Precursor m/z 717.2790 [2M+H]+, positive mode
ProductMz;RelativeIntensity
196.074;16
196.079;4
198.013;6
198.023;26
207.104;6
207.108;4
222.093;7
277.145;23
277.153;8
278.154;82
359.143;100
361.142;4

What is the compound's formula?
C19H22N2O3S
Enter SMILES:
Cc1ccc(S(N)(=O)=O)c(C(=O)N2CC(C(C)C)c3ccccc32)c1
Which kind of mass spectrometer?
Bruker timsTOF Pro 2
Collision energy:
60 eV
Collision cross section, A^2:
256.9
